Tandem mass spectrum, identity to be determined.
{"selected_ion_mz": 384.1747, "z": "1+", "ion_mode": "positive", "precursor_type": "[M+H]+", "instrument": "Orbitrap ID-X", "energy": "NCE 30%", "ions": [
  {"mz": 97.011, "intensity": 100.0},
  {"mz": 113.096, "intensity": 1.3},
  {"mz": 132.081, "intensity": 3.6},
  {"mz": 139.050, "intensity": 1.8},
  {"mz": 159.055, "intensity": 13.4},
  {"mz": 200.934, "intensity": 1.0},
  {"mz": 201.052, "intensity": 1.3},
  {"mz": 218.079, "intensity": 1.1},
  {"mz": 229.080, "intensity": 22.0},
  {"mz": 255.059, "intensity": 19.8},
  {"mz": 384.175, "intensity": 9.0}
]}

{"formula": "C21H25N3O2S", "smiles": "Cc1nc2cc(C(=O)NC(C)C3CCCCO3)ccc2n1Cc1ccsc1", "name": "2-methyl-N-[1-(oxan-2-yl)ethyl]-1-[(thiophen-3-yl)methyl]-1H-1,3-benzodiazole-5-carboxamide"}
